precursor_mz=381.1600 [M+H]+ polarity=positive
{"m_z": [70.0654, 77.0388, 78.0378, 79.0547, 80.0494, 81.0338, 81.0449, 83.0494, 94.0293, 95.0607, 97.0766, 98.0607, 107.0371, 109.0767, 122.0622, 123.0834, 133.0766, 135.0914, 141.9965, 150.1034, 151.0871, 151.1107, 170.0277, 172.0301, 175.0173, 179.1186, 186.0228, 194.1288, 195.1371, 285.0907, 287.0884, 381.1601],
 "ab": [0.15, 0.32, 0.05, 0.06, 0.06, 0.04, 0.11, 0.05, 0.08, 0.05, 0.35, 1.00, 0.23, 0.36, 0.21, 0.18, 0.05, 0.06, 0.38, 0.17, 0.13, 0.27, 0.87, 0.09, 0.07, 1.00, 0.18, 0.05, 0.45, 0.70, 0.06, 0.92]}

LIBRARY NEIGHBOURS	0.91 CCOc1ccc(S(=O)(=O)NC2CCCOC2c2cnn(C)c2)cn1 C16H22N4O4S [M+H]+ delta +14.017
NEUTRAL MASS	380.1518
FORMULA	C17H24N4O4S
RDBE	8
GROUPS	sulfonamide; pyridine; pyrazole
SMILES	c1(S(=O)(=O)NC2CCCOC2c2cnn(CC)c2)ccc(OCC)nc1
INSTRUMENT	Bruker timsTOF Pro 2
COLLISION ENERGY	20/40/60 eV combined
CCS	191.6
